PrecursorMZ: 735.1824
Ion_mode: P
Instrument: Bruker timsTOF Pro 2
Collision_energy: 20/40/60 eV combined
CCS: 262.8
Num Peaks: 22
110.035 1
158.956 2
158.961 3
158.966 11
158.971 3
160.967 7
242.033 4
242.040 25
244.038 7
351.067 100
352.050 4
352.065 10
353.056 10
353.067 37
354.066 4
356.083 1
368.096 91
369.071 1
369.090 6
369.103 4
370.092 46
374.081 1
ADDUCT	[2M+H]+
NEUTRAL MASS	367.0870
FORMULA	C15H18ClN5O2S
PRECURSOR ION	C30H37Cl2N10O4S2+
FRAGMENTS	158.966 C6H4ClOS+
RDBE	9
GROUPS	amide, piperidine, thiophene, imidazole, aryl chloride
SMILES	Cc1csc(C(=O)N2CCC(n3cnc(C(N)=O)c3N)CC2)c1Cl
